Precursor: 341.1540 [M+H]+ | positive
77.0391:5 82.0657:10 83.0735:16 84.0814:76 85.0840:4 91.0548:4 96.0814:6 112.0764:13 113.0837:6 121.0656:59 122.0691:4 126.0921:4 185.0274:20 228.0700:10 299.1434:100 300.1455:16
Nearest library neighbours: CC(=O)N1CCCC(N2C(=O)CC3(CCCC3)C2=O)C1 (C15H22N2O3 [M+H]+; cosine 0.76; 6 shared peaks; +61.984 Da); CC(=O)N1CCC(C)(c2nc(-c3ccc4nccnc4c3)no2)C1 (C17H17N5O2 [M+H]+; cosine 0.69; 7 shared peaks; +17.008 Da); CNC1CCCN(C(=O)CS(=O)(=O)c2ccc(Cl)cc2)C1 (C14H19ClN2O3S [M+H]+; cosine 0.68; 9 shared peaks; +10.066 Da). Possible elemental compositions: C16H30ClFS2 (+1.7 ppm), C14H18F2N6O2 (+2.3 ppm), C16H24N2O4S (+3.1 ppm); 59 CHNOPSFCl formulas within 10 ppm. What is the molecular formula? C16H24N2O4S. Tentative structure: c1cc(OCC)cc(S(=O)(=O)N(C)CC2CCN(C(C)=O)C2)c1. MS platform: Bruker timsTOF Pro 2. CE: 40 eV. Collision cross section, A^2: 179.1.
